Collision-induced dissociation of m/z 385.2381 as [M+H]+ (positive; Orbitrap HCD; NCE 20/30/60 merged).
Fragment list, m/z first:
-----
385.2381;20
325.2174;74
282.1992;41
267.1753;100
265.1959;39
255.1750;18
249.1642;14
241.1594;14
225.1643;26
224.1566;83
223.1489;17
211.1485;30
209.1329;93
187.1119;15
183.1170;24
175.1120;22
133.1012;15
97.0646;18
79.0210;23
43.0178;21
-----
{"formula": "C24H32O4", "smiles": "CC(=O)OC1(C(C)=O)CCC2C3C=C(C)C4=CC(=O)CCC4(C)C3CCC21C", "name": "Megestrol acetate"}
